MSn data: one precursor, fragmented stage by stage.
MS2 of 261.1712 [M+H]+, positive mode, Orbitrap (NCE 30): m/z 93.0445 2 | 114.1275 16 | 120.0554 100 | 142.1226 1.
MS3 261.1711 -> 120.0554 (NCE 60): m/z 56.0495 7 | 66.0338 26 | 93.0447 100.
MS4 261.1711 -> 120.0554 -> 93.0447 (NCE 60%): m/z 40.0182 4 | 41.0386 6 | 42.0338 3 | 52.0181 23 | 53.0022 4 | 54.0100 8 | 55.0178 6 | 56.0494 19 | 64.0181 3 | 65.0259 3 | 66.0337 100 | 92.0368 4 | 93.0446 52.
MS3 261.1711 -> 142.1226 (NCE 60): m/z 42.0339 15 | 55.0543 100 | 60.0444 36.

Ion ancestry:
C14H21N4O+ -(C8H15NO)-> C6H6N3+ -(CHN)-> C5H5N2+
C14H21N4O+ -(C6H5N3)-> C8H16NO+
formula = C14H20N4O
smiles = CN(C(=O)C1NCc2ncncc21)C1CCCCC1
